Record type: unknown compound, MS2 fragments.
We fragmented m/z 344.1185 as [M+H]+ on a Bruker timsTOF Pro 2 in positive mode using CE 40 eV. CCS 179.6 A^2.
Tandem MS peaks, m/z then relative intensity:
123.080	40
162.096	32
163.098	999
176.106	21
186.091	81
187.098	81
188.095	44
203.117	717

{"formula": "C16H17N5O2S", "groups": "aniline nitrogen, sulfonamide, benzene ring, pyrazole, pyrimidine", "name": "N-[1-(4,6-dimethylpyrimidin-2-yl)-3-methyl-1H-pyrazol-5-yl]benzenesulfonamide", "smiles": "Cc1cc(C)nc(-n2nc(C)cc2NS(=O)(=O)c2ccccc2)n1"}
